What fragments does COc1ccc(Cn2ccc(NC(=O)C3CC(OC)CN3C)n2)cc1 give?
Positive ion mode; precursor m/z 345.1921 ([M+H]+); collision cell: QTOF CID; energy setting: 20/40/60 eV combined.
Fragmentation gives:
77.039:37[C6H5+] 78.046:28[C6H6+] 82.066:68[C5H8N+] 91.055:39[C7H7+] 114.092:156[C6H12NO+] 121.065:999[C8H9O+] 345.193:137[C18H25N4O3+]
Ion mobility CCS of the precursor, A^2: 176.5
